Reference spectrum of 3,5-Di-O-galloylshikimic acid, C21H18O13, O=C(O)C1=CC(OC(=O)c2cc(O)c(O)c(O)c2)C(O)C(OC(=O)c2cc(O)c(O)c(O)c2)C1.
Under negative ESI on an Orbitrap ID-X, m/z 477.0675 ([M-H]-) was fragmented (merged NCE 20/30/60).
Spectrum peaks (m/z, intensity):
477.0655, 30 | 289.0340, 67 | 263.0548, 42 | 169.0140, 100 | 137.0242, 71 | 125.0242, 97 | 124.0164, 19 | 93.0343, 41
